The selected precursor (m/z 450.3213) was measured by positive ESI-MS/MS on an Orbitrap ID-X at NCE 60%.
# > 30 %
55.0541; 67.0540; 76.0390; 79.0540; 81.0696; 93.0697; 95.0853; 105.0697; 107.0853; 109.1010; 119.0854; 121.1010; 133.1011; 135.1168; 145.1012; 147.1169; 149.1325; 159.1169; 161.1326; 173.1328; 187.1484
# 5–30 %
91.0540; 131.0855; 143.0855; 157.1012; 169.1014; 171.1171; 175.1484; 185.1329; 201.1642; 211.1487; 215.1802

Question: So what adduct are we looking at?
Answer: [M+H]+
Question: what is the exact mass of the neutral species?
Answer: 449.3141
Question: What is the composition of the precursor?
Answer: C26H44NO5+
Question: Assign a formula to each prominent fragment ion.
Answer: 107.0853 C8H11+, 81.0696 C6H9+, 76.0390 C2H6NO2+
Question: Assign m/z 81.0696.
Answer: C6H9+
Question: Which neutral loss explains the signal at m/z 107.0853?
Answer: C18H33NO5
Question: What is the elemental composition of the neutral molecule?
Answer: C26H43NO5
Question: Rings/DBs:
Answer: 6
Question: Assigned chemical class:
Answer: Lipids and lipid-like molecules > Steroids and steroid derivatives > Bile acids, alcohols and derivatives
Question: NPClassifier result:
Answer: Terpenoids > Steroids > Cholane steroids
Question: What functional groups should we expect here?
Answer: carboxylic acid; amide; alcohol; steroid-type tetracycle
Question: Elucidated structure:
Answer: CC(CCC(=O)NCC(=O)O)C1CCC2C3CCC4CC(O)CCC4(C)C3CC(O)C12C
Question: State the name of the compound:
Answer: Glycodeoxycholic acid
